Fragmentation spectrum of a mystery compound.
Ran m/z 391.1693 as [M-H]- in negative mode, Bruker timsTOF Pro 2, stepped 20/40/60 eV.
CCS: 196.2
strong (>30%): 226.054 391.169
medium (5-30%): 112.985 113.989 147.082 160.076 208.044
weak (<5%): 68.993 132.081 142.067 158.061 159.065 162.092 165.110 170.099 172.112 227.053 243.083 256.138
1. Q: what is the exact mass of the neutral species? 392.1770
2. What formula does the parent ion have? C20H27N2O4S-
3. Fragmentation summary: 226.054 C10H12NO3S-, 208.044 C10H10NO2S-, 147.082 C10H11O-
4. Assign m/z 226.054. C10H12NO3S-
5. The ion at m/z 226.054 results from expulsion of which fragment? C10H15NO
6. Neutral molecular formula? C20H28N2O4S
7. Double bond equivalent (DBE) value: 8
8. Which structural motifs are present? amide, sulfonamide, benzene ring
9. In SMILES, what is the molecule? CC1(C)Cc2cccc(S(=O)(=O)NC3(C(=O)NCC4CC4)CCCC3)c2O1
